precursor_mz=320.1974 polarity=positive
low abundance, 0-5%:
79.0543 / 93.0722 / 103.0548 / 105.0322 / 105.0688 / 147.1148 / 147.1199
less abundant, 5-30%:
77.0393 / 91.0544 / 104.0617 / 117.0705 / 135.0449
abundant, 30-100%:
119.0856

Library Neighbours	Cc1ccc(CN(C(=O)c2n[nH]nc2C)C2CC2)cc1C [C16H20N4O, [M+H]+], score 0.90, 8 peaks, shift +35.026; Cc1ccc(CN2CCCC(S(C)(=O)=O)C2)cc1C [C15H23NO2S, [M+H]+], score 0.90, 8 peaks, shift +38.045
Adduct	[M+H]+
Formula	C17H25N3O3
Fragments	119.0856 C9H11+; 117.0705 C9H9+; 104.0617 C8H8+; 91.0544 C7H7+; 77.0393 C6H5+
Diagnostic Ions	91.0544 = benzyl/tropylium; 77.0393 = phenyl
Smiles	O=C(C)NCC(=O)NCC(=O)NC(C)Cc1ccc(C)cc1C
Instrument	Bruker timsTOF Pro 2
Collision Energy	60 eV
Ccs	176.1
